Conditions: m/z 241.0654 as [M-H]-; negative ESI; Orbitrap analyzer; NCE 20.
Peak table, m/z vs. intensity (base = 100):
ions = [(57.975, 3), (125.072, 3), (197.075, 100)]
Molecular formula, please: C10H14N2O3S. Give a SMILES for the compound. CC(C)(C)C(=O)Nc1nc(CC(=O)O)cs1.
